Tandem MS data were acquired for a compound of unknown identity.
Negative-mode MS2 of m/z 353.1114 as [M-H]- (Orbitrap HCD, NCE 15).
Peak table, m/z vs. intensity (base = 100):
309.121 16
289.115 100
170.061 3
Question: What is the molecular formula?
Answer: C17H17F3N2O3
Question: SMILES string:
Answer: C(=O)(Cn1c(C)cc2ccccc21)N1CCC(C(=O)O)(C(F)(F)F)C1
